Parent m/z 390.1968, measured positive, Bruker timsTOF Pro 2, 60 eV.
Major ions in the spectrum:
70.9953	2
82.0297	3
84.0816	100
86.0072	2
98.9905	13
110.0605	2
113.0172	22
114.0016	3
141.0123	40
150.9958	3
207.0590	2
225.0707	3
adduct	[M+H]+
neutral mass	389.1885
precursor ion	C19H28N5O2S+
fragments	141.0123 C5H5N2OS+; 113.0172 C4H5N2S+; 84.0816 C5H10N+
diagnostic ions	84.0816 = tetrahydropyridinium (piperidine type)
formula	C19H27N5O2S
rdbe	9
groups	amide; piperidine; pyrazole; thiazole
smiles	Cc1cnn(C2CCCN(C(=O)Cc3csc(NC(=O)C(C)(C)C)n3)C2)c1
